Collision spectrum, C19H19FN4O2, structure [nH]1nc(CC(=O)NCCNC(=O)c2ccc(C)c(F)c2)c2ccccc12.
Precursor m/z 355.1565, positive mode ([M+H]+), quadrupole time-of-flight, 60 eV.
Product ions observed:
77.0390 <8%>
83.0296 <13%>
104.0500 <11%>
109.0454 <100%>
131.0611 <66%>
137.0405 <95%>
180.0826 <13%>
Collision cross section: 185.8
